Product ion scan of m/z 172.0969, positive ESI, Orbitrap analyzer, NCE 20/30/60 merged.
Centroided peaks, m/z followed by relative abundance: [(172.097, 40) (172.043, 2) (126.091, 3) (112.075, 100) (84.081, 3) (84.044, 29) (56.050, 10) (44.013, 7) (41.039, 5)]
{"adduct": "[M+H]+", "formula": "C8H13NO3", "smiles": "CCN1C(=O)CCC1CC(=O)O"}
